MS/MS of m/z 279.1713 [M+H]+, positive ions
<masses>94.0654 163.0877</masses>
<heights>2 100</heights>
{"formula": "C15H22N2O3", "rdbe": "6", "smiles": "Cc1nc(C(=O)OCC2CCCCO2)c2n1CCCC2", "instrument": "Bruker timsTOF Pro 2", "collision_energy": "40 eV", "ccs": "168.9"}
